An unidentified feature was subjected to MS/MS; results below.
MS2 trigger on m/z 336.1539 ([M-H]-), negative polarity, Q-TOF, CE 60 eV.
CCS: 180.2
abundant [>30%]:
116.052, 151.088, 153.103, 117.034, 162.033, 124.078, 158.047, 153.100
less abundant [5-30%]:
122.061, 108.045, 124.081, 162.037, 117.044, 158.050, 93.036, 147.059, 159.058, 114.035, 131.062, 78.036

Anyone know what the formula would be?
C17H21F2N3O2
Deduced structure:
C1CCN(C(=O)NC(c2ccccc2)C(F)F)C2CN(C)C(=O)C12
